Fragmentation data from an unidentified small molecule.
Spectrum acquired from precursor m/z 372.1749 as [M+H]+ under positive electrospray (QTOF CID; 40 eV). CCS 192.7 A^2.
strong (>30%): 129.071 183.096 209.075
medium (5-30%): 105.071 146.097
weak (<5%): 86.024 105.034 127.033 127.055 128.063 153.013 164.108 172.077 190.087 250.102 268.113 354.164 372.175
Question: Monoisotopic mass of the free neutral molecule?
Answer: 371.1667
Question: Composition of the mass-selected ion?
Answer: C20H26N3O2S+
Question: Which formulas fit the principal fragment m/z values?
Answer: 209.075 C10H13N2OS+; 183.096 C9H15N2S+; 146.097 C10H12N+; 129.071 C10H9+; 105.071 C8H9+
Question: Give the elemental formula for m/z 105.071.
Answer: C8H9+
Question: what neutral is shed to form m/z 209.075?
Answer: C10H13NO
Question: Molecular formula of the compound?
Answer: C20H25N3O2S
Question: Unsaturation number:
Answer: 10
Question: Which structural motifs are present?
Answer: alcohol; urea; benzene ring; pyrrolidine; thiazole
Question: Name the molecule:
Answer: N-(6,6-dimethyl-4,5,6,7-tetrahydro-1,3-benzothiazol-2-yl)-4-hydroxy-2-phenylpyrrolidine-1-carboxamide
Question: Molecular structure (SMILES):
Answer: CC1(C)CCc2nc(NC(=O)N3CC(O)CC3c3ccccc3)sc2C1
